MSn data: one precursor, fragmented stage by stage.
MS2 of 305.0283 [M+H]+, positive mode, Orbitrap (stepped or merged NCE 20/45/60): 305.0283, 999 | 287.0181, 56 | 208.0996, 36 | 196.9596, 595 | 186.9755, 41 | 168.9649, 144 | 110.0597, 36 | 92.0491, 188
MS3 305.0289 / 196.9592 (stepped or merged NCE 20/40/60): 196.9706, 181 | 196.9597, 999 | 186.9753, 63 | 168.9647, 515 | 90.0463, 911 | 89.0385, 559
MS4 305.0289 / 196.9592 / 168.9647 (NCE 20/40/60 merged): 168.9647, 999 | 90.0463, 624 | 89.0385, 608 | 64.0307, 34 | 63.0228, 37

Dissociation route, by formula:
C14H14BrN2O+, minus C6H8N2 gives C8H6BrO+, minus CO gives C7H6Br+
Q: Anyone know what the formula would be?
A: C14H13BrN2O
Q: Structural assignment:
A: Cc1ccc(C(=O)NCc2cccnc2)cc1Br
Q: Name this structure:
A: 3-bromo-4-methyl-N-(3-pyridinylmethyl)benzamide
